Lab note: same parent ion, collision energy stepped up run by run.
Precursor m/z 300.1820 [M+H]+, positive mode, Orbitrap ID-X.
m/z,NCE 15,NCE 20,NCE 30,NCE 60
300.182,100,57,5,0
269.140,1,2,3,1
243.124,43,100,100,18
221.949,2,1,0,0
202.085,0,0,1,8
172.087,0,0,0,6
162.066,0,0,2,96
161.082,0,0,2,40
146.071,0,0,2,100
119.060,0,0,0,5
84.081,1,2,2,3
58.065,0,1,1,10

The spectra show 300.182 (C16H22N5O+) as the strongest signal at low energy, with 146.071 (C8H8N3+) taking its place at high energy.
- Annotated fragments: 243.124 C13H15N4O+, 162.066 C8H8N3O+, 161.082 C8H9N4+, 146.071 C8H8N3+, 58.065 C3H8N+
- From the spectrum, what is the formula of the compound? C16H21N5O
- Top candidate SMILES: CN1CCN(c2ccc(-c3noc(CC4CC4)n3)cn2)CC1
